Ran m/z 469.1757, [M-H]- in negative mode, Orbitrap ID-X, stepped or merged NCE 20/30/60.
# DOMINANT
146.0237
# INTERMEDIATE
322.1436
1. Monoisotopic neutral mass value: 470.1842
2. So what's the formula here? C28H26N2O5
3. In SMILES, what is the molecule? CCCCOC(=O)c1ccc(NC(=O)C(Cc2ccccc2)N2C(=O)c3ccccc3C2=O)cc1
